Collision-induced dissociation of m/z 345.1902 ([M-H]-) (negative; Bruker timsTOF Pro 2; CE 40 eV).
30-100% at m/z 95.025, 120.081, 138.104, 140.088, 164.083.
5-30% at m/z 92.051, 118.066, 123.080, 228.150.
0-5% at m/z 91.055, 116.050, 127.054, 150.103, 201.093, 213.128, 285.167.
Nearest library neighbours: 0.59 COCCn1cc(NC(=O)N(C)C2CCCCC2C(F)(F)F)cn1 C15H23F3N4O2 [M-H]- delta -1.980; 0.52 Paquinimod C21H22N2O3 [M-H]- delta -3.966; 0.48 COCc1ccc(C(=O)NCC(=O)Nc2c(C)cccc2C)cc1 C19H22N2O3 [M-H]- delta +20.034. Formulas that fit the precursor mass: C14H30N6S2 (+0.4 ppm), C16H25F3N4O (-1.6 ppm), C15H29F3O5 (+2.2 ppm), C14H30F3N2O2P (-6.4 ppm), C11H25F3N6O3 (+10.0 ppm); 34 CHNOPSFCl formulas within 10 ppm. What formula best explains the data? C16H25F3N4O. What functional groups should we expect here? urea; pyrazole; trifluoromethyl. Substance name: 1-methyl-3-[1-methyl-3-(propan-2-yl)-1H-pyrazol-4-yl]-1-[(1S,2R)-2-(trifluoromethyl)cyclohexyl]urea. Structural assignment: CC(C)c1nn(C)cc1NC(=O)N(C)C1CCCCC1C(F)(F)F.
